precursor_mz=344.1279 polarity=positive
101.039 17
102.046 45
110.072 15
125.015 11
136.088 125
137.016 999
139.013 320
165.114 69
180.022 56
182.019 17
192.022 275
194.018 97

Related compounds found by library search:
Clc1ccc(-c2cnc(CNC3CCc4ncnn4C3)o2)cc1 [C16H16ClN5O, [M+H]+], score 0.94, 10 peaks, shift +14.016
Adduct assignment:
[M+H]+
Molecular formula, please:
C17H18ClN5O
Main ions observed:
192.022 C10H7ClNO+, 180.022 C9H7ClNO+, 165.114 C8H13N4+, 136.088 C7H10N3+
Resolved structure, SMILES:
Cc1nc2n(n1)CC(NCc1ncc(-c3ccc(Cl)cc3)o1)CC2
Instrument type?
Bruker timsTOF Pro 2
Which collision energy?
40 eV
Collision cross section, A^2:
187.4
